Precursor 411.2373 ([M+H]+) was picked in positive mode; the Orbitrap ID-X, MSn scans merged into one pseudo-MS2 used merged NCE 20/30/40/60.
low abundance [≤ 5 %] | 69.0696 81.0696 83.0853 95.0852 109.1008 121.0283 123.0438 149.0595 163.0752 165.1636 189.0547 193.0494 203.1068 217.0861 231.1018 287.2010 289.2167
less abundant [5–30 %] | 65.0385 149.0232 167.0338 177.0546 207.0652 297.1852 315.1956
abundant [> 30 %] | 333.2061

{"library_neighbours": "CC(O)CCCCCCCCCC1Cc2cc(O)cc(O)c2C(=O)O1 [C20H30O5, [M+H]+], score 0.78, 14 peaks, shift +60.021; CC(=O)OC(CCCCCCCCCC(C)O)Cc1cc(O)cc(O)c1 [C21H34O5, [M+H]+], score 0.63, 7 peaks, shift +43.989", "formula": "C22H34O7", "fragments": "333.2061 C20H29O4+, 315.1956 C20H27O3+, 297.1852 C20H25O2+, 167.0338 C8H7O4+, 149.0232 C8H5O3+", "class": "Fatty alcohols", "np_class": "Shikimates and Phenylpropanoids > Phenolic acids (C6-C1)", "groups": "carboxylic acid, ester, phenol, alcohol, benzene ring, long alkyl chain", "smiles": "CC(=O)OC(CCCCCCCCCC(C)O)Cc1cc(O)cc(O)c1C(=O)O", "name": "2-[(2R,12S)-2-acetyloxy-12-hydroxytridecyl]-4,6-dihydroxybenzoic acid", "reported_from": "Ononis viscosa"}
